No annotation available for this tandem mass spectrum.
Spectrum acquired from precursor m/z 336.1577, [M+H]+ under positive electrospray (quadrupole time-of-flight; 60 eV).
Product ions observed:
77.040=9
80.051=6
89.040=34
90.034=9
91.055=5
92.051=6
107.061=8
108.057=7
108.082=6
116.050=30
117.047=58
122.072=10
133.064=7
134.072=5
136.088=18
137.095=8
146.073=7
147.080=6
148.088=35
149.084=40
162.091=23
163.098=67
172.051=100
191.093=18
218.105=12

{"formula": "C17H17N7O", "groups": "amide, benzene ring", "smiles": "CNc1cc2c(nn1)CCN(C(=O)c1cnn(-c3ccccc3)n1)C2"}
